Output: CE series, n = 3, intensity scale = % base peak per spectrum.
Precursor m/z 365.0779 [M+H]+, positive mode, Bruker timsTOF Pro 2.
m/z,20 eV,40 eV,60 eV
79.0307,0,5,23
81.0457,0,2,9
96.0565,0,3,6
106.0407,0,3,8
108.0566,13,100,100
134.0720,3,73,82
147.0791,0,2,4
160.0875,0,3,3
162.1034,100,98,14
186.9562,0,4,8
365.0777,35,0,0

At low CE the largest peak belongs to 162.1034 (C9H12N3+); by high CE, 108.0566 (C5H6N3+) is largest.
{"formula": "C16H18BrFN4", "smiles": "Fc1ccc(Br)cc1CNC1CCN(c2ncccn2)CC1", "name": "N-[(5-bromo-2-fluorophenyl)methyl]-1-(pyrimidin-2-yl)piperidin-4-amine"}
